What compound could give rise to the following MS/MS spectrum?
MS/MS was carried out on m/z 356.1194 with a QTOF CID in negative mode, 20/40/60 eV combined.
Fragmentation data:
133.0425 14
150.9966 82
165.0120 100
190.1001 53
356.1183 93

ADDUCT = [M-H]-
FORMULA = C17H19N5O2S
SMILES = Cc1n[nH]c(C)c1C1CCCN1C(=O)Cn1cnc2sccc2c1=O
